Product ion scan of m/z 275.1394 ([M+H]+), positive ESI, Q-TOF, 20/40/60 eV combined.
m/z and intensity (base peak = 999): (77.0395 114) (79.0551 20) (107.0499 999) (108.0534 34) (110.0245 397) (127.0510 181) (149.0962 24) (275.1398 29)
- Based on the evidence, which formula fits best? C15H18N2O3
- Enter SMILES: o1cnc(C(=O)NC(C)CCc2ccc(O)cc2)c1C
